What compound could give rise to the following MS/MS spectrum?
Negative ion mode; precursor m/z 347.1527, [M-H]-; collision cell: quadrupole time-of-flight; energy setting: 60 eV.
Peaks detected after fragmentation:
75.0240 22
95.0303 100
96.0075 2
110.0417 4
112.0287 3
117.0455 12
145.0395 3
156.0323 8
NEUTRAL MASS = 348.1598
PRECURSOR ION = C17H20FN4O3-
FRAGMENTS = 117.0455 C7H5N2-; 95.0303 C6H4F-; 75.0240 C6H3-
FORMULA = C17H21FN4O3
RDBE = 9
GROUPS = amide, phenol, benzene ring, pyrazole, aryl fluoride
SMILES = CCN(CC(=O)NC(C)C)C(=O)c1nn(-c2ccccc2F)cc1O
